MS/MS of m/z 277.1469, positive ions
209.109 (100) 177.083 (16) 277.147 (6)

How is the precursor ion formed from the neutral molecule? [M+H]+. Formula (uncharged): C14H17FN4O. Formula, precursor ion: C14H18FN4O+. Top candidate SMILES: COC1CC(c2ncc[nH]2)N(Cc2ccncc2F)C1. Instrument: Bruker timsTOF Pro 2. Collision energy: 20 eV. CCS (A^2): 160.2.
